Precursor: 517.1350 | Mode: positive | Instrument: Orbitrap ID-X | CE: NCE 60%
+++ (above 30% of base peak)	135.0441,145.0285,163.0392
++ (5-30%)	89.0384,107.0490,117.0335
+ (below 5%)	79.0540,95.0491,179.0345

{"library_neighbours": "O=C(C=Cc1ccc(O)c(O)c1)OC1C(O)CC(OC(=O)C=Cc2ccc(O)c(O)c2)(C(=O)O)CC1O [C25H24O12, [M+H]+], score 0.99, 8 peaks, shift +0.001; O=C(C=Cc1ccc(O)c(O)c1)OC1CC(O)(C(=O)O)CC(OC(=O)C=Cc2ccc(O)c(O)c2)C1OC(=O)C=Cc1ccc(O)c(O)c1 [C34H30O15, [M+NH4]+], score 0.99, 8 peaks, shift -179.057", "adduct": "[M+H]+", "formula": "C25H24O12", "precursor_ion": "C25H25O12+", "fragments": "163.0392 C9H7O3+, 145.0285 C9H5O2+, 135.0441 C8H7O2+, 117.0335 C8H5O+, 89.0384 C7H5+", "np_class": "Shikimates and Phenylpropanoids / Phenylpropanoids (C6-C3)", "smiles": "O=C(C=Cc1ccc(O)c(O)c1)OC1CC(O)(C(=O)O)CC(O)C1OC(=O)C=Cc1ccc(O)c(O)c1", "main_family": "Asteraceae"}
